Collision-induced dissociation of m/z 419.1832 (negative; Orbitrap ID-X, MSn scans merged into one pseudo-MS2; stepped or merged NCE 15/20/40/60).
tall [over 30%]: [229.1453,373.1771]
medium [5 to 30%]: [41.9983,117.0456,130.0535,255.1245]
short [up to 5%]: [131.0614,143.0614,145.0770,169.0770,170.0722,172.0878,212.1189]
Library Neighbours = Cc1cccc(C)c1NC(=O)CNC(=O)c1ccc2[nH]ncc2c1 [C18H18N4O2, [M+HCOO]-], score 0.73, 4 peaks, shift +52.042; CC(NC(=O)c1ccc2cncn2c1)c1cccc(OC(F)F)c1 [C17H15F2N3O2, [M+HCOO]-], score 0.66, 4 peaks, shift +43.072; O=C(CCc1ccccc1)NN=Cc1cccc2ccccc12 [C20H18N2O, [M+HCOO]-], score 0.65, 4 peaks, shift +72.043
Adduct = [M+HCOO]-
Formula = C21H22N6O
Fragments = 373.1771 C21H21N6O-; 229.1453 C13H17N4-; 117.0456 C7H5N2-
Class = Benzene and substituted derivatives / N-phenylureas
Smiles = CN1CCC(NC(=O)Nc2ccc(C#N)cc2)CC1c1nc2ccccc2[nH]1
Name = Glasdegib
